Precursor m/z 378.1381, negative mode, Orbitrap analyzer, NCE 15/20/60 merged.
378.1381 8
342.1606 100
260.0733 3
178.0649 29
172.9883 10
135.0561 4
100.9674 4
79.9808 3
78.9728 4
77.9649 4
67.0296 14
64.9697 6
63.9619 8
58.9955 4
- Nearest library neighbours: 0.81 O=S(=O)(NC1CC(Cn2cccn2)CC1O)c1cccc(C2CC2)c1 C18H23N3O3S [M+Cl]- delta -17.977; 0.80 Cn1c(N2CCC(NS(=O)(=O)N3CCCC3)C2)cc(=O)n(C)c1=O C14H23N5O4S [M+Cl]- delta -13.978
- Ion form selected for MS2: [M+Cl]-
- Neutral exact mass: 343.1678
- What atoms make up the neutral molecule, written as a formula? C14H25N5O3S
- Which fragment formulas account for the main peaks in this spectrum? 342.1606 C14H24N5O3S-, 178.0649 C5H12N3O2S-, 135.0561 C7H7N2O-, 78.9728 HNO2S-, 77.9649 NO2S-, 67.0296 C3H3N2-, 64.9697 HO2S-, 63.9619 O2S-
- What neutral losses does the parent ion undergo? ClH (hydrogen chloride) to 342.1606
- Calculate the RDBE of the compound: 5
- Identify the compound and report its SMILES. CN1CCN(S(=O)(=O)NC2CC(Cn3cccn3)CC2O)CC1
